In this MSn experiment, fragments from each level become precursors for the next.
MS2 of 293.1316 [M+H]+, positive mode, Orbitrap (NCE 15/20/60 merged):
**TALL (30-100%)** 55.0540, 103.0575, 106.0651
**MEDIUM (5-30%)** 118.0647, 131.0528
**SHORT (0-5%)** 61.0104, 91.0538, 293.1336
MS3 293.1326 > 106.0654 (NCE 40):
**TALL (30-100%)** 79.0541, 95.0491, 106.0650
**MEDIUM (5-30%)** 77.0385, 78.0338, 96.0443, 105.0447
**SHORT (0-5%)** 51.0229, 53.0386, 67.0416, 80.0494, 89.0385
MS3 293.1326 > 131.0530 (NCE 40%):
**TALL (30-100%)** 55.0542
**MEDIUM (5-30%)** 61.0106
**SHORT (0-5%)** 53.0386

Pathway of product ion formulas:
C15H21N2O2S+ -(C8H13NO2S)-> C7H8N+
C15H21N2O2S+ -(C9H10N2O)-> C6H11OS+
1. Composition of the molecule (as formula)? C15H20N2O2S
2. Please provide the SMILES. CSCC(C)(C)C(=O)N1CC(=O)Nc2ccccc2C1
